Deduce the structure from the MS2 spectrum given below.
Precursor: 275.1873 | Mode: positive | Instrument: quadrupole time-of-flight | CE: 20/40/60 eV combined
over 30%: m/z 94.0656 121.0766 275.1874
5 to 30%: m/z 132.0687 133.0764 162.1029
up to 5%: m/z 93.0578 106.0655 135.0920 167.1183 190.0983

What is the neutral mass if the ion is [M+H]+? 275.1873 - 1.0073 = 274.1800 Da.
Accurate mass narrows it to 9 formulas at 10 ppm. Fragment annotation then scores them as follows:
C12H23FN4O2 -1.8 ppm, 22%
C15H22N4O +2.4 ppm, 100%
C8H19FN10 +8.0 ppm, 89%
Fragment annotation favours C15H22N4O, with a +2.4 ppm error and RDBE of 7.
Explained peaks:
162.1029 C9H12N3+, loss of C6H11NO
135.0920 C8H11N2+, loss of C7H12N2O
133.0764 C8H9N2+, loss of C7H14N2O
132.0687 C8H8N2+, loss of C7H15N2O
121.0766 C7H9N2+, loss of C8H14N2O
106.0655 C7H8N+, loss of C8H15N3O
94.0656 C6H8N+, loss of C9H15N3O
Fragments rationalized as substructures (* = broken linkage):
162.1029 *CN1CCc2nccc(N)c2C1
135.0920 *CCc1nccc(N)c1C*
132.0687 *c1ccnc2c1CN(*)CC2
These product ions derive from Nc1ccnc2c1CN(CC(=O)NCC1CCC1)CC2, molecular formula C15H22N4O.
